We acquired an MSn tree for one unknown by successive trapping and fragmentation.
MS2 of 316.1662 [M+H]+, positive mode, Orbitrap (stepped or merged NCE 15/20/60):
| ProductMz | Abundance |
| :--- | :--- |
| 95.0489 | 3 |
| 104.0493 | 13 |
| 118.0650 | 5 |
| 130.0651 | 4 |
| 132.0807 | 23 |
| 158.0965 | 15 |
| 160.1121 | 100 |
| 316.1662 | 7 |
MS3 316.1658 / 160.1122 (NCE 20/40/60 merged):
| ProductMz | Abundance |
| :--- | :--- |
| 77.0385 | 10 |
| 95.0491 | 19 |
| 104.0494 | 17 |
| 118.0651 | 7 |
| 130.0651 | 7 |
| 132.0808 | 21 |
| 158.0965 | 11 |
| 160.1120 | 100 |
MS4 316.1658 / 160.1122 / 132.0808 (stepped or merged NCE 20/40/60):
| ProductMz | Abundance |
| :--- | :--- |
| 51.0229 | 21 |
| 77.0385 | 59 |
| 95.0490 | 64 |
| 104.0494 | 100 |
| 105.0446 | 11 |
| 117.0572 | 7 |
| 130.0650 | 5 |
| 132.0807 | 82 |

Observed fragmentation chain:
C17H22N3O3+, minus C6H8N2O3 gives C11H14N+, minus C2H4 gives C9H10N+
Neutral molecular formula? C17H21N3O3. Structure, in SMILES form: CN(Cc1nc(C(=O)O)co1)C1CCCN(c2ccccc2)C1.
